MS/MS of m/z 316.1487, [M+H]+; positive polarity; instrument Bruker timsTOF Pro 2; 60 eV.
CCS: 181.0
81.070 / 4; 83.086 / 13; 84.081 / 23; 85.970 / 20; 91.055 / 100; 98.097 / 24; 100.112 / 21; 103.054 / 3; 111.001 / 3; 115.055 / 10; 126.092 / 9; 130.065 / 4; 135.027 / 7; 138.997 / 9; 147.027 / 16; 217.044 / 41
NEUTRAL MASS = 315.1405
FORMULA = C17H21N3OS
PRECURSOR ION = C17H22N3OS+
FRAGMENTS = 217.044 C11H9N2OS+; 98.097 C6H12N+; 91.055 C7H7+
DIAGNOSTIC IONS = 91.055 = benzyl/tropylium; 84.081 = tetrahydropyridinium (piperidine type)
NAME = N-(5-benzyl-1,3-thiazol-2-yl)-3-methylpiperidine-1-carboxamide
SMILES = CC1CCCN(C(=O)Nc2ncc(Cc3ccccc3)s2)C1
